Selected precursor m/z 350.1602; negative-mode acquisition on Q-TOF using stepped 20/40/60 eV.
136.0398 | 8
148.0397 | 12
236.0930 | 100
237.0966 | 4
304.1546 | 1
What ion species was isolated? [M+HCOO]-. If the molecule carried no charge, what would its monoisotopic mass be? 305.1627. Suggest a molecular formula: C17H23NO4. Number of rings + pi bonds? 7. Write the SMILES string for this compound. CC(C)=CCOc1cccc(C(=O)NCC2(O)CCOC2)c1. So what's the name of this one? N-[(3-hydroxyoxolan-3-yl)methyl]-3-[(3-methylbut-2-en-1-yl)oxy]benzamide.
